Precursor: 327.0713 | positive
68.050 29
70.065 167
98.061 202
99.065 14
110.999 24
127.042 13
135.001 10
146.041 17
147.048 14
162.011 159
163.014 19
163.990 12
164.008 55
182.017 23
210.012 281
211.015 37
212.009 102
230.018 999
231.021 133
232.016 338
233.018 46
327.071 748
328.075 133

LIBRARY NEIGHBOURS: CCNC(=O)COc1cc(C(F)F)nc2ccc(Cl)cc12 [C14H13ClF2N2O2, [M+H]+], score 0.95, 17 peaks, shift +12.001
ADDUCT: [M+H]+
NEUTRAL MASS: 326.0634
FORMULA: C15H13ClF2N2O2
FRAGMENTS: 230.018 C10H7ClF2NO+, 210.012 C10H6ClFNO+, 98.061 C5H8NO+, 70.065 C4H8N+
SMILES: O=C(COc1cc(C(F)F)nc2ccc(Cl)cc12)NC1CC1
NAME: 2-{[6-chloro-2-(difluoromethyl)quinolin-4-yl]oxy}-N-cyclopropylacetamide
INSTRUMENT: Bruker timsTOF Pro 2
COLLISION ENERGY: stepped 20/40/60 eV
CCS: 174.0
